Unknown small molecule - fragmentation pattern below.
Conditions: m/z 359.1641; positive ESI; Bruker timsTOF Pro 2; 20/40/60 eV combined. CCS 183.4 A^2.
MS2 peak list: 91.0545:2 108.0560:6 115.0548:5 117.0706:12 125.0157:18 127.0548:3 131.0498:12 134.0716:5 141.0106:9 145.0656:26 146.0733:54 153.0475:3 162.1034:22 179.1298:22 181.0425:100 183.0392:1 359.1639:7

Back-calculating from [M+H]+, 359.1641 - 1.0073 yields a neutral mass of 358.1568 Da.
Mass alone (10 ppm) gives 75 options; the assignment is C19H23ClN4O, error +2.2 ppm, RDBE 10.
Identify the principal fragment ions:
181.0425 C10H10ClO+, loss of C9H14N4
179.1298 C9H15N4+, loss of C10H9ClO
162.1034 C9H12N3+, loss of C10H12ClNO
145.0656 C10H9O+, loss of C9H15ClN4
125.0157 C7H6Cl+, loss of C12H18N4O; chlorobenzyl
Pieces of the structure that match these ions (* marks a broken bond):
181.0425 *C1CCCOc2c(Cl)cccc21
179.1298 *NC1CCN(c2ncccn2)CC1
162.1034 *C1CCN(c2ncccn2)CC1
145.0656 *c1cccc2c1OCCCC2*
What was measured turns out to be Clc1cccc2c1OCCCC2NC1CCN(c2ncccn2)CC1, i.e. C19H23ClN4O.
Mirror-image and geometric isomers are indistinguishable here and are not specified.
